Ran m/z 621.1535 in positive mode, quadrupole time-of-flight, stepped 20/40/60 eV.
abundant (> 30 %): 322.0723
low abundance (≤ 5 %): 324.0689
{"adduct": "[2M+Na]+", "formula": "C13H17NO5S", "fragments": "322.0723 C13H17NNaO5S+"}
